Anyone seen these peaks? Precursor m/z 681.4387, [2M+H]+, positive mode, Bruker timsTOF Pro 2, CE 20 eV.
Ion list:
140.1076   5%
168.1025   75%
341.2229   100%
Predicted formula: C21H28N2O2
SMILES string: CCCC(=O)N1CCCC1C(=O)N1CC2(CCCC2)c2ccccc21
Substance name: 1-[2-({1',2'-dihydrospiro[cyclopentane-1,3'-indol]-1'-yl}carbonyl)pyrrolidin-1-yl]butan-1-one
